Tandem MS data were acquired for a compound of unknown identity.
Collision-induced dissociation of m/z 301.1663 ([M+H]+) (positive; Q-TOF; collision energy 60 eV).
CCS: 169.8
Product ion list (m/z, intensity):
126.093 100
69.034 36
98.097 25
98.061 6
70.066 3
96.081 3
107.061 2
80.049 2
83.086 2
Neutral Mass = 300.1586
Precursor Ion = C16H21N4O2+
Formula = C16H20N4O2
Smiles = C1CCN(C(CC)C(=O)Nc2ccc3c(C)n[nH]c3c2)C1=O
